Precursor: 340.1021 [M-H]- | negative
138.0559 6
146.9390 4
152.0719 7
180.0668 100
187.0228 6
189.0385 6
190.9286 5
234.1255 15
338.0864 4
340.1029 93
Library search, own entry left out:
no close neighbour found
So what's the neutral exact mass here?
341.1086
From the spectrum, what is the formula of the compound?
C19H19NO3S
What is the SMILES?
Cc1cc(C(=O)NCC(O)c2ccc(-c3ccsc3)cc2)c(C)o1
Instrument:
Orbitrap ID-X
CE:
NCE 20
